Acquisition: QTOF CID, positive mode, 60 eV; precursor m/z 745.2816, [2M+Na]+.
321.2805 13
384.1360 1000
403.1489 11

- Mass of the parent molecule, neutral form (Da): 361.1460
- Candidate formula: C18H23N3O3S
